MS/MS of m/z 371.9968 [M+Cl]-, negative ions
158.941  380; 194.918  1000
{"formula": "C16H13Cl2NO3", "smiles": "Cc1ccc(Cl)cc1NC(=O)COC(=O)c1cccc(Cl)c1", "instrument": "Orbitrap ID-X", "collision_energy": "NCE 60"}
